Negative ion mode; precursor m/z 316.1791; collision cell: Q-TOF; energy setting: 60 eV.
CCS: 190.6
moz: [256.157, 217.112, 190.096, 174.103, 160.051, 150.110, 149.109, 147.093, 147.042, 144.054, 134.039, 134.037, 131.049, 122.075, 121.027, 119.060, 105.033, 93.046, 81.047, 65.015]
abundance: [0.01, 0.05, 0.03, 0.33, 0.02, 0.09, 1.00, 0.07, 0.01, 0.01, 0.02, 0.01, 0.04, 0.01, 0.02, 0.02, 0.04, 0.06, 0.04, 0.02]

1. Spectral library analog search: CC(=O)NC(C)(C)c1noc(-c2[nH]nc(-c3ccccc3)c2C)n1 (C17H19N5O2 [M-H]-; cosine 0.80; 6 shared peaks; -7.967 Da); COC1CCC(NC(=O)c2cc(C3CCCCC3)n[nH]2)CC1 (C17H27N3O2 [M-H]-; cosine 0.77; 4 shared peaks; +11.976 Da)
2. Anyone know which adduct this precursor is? [M-H]-
3. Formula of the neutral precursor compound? C16H23N5O2
4. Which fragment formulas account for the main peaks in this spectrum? 149.109 C9H13N2-, 147.093 C9H11N2-, 93.046 C5H5N2-
5. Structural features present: amide; pyrazole
6. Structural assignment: CC(=O)NC(C)(C)c1noc(-c2cc(C3CCCCC3)n[nH]2)n1
7. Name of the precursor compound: N-{2-[5-(3-cyclohexyl-1H-pyrazol-5-yl)-1,2,4-oxadiazol-3-yl]propan-2-yl}acetamide
